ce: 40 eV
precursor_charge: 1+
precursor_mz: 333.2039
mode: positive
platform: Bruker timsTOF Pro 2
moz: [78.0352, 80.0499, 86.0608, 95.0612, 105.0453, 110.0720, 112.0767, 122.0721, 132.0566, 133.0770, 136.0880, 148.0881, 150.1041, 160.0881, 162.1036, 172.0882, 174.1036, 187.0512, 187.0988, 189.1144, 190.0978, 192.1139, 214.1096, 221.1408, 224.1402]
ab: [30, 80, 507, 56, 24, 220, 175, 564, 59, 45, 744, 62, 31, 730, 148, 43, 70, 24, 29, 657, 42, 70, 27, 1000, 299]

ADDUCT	[M+H]+
NEUTRAL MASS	332.1961
FORMULA	C16H24N6O2
GROUPS	methoxy, tertiary amine, pyrrolidine
SMILES	COC1CC(c2nc(C3CC3)n[nH]2)N(Cc2noc(C(C)C)n2)C1
